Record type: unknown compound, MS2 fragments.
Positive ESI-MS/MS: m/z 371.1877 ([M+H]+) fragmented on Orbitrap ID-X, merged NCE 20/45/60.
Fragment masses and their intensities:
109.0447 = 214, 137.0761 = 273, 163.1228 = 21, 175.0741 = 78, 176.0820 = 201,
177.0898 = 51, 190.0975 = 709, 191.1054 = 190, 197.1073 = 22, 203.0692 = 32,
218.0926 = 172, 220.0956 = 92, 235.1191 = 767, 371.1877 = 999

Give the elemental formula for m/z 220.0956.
C10H12N4O2+
Neutral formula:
C20H23FN4O2
What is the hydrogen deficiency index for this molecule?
11
Elucidated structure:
[nH]1c(=O)c2c(C)c(CC(=O)NC(C)(C)c3ccc(F)cc3)c(C)nc2n1C
